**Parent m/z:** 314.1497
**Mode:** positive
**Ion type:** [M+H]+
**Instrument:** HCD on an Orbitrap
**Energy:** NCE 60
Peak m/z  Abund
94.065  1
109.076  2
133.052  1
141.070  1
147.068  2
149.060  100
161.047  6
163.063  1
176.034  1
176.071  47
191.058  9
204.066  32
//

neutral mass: 313.1426
fragments: 204.066 C11H10NO3+; 191.058 C10H9NO3+; 176.071 C10H10NO2+; 161.047 C9H7NO2+
formula: C17H19N3O3
rdbe: 10
smiles: COc1cc2cc(C(=O)NCCn3cccc3)[nH]c2cc1OC
